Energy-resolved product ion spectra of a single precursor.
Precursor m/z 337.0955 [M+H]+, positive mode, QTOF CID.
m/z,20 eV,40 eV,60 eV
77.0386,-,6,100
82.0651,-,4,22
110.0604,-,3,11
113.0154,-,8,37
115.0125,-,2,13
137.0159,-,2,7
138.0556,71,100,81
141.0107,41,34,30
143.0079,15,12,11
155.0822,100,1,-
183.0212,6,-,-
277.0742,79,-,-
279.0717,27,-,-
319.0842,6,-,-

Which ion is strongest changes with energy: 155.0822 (C7H11N2O2+) at the low end, 77.0386 (C6H5+) at the high end.
{"formula": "C16H17ClN2O4", "smiles": "CC(C)c1ocnc1C(=O)NC(CC(=O)O)c1ccccc1Cl"}
